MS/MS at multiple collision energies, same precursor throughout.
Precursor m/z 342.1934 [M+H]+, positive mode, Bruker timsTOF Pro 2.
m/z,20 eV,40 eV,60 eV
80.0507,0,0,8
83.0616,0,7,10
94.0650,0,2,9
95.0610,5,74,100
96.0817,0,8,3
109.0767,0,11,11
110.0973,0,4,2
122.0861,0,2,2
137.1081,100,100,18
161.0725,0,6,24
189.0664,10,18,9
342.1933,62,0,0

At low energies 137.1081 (C8H13N2+) dominates the spectrum; 95.0610 (C5H7N2+) does so at high energies.
FRAGMENTS	189.0664 C10H9N2O2+, 161.0725 C9H9N2O+, 137.1081 C8H13N2+, 95.0610 C5H7N2+, 83.0616 C4H7N2+
FORMULA	C18H23N5O2
SMILES	CCn1c(=O)[nH]c2ccc(C(=O)NC(c3cnn(C)c3)C(C)C)cc21
NAME	3-ethyl-N-[2-methyl-1-(1-methyl-1H-pyrazol-4-yl)propyl]-2-oxo-2,3-dihydro-1H-1,3-benzodiazole-5-carboxamide
